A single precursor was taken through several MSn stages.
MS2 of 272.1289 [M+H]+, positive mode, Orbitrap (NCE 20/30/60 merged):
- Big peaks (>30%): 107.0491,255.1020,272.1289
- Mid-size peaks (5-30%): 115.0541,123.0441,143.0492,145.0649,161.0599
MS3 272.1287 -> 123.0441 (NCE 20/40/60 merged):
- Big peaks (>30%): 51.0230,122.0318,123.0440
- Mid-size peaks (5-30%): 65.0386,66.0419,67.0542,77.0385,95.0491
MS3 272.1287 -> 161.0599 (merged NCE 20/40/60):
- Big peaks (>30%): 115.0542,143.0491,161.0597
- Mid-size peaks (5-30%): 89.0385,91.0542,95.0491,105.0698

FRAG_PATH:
C16H18NO3+ -(C9H11NO)-> C7H7O2+
C16H18NO3+ -(C6H9NO)-> C10H9O2+
Which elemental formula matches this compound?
C16H17NO3
Structure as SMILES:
Oc1ccc(CC2NCCc3cc(O)c(O)cc32)cc1
Exam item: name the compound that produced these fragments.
Norcoclaurine
What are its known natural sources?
Gnetum parvifolium, Nelumbo nucifera, Gnetum montanum and 4 more
